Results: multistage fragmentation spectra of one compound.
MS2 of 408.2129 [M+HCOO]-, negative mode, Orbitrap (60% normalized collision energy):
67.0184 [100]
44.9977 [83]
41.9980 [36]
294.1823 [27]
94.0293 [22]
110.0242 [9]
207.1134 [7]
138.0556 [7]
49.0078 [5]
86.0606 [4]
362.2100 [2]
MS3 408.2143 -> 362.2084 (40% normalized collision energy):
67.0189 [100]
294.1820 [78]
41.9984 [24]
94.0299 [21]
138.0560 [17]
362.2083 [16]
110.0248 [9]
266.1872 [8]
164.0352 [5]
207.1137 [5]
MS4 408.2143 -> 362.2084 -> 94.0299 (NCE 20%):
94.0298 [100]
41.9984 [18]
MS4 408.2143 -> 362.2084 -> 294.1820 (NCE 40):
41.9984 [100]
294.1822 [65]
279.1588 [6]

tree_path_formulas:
C20H30N3O6- -(CH2O2)-> C19H28N3O4- -(C14H24N2O3)-> C5H4NO-
C20H30N3O6- -(CH2O2)-> C19H28N3O4- -(C4H4O)-> C15H24N3O3-
FORMULA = C19H29N3O4
SMILES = CC(NC(=O)c1ccoc1)C(=O)NCC1(N2CCOCC2)CCCCC1
